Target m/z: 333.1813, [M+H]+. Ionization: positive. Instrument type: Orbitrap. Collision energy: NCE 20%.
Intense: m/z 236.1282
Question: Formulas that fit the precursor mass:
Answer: C11H24N8O2S (-0.8 ppm), C18H24N2O4 (+1.3 ppm), C15H25FN2O5 (-2.2 ppm), C15H28ClF3O2 (+3.1 ppm), C16H29FN2S2 (-4.8 ppm); 18 CHNOPSFCl formulas within 5 ppm
Question: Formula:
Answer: C18H24N2O4
Question: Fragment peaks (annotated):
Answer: 236.1282 C13H18NO3+
Question: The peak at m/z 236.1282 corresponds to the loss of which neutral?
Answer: C5H7NO
Question: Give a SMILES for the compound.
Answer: C(NC(=O)COc1c(C)n(CCC(C)C)ccc1=O)c1ccco1
